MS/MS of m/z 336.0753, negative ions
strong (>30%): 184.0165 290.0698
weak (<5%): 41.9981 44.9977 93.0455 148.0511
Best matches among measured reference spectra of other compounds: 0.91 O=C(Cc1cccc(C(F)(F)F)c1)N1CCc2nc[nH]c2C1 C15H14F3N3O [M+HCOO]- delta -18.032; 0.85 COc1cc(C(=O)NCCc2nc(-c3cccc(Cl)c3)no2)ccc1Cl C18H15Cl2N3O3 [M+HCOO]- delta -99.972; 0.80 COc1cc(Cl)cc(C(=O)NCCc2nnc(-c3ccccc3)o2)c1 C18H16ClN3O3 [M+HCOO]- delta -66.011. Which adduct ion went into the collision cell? [M+HCOO]-. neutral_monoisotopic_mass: 291.0775. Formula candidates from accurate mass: C11H18Cl2F3N (+0.9 ppm), C14H14ClN3O2 (-1.2 ppm), C11H17NO6S (-1.9 ppm), C12H18FNO2S2 (+2.7 ppm), C7H11ClFN9O (+4.1 ppm); 19 CHNOPSFCl formulas within 5 ppm. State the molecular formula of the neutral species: C14H14ClN3O2. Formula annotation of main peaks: 290.0698 C14H13ClN3O2-; 184.0165 C8H7ClNO2-. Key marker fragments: 41.9981 = cyanate. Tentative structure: COc1cc(Cl)ccc1C(=O)N1CCc2nc[nH]c2C1. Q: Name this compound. 5-(4-CHLORO-2-METHOXYBENZOYL)-4,5,6,7-TETRAHYDRO-1H-IMIDAZO[4,5-C]PYRIDINE. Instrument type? Orbitrap ID-X. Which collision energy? NCE 20%.
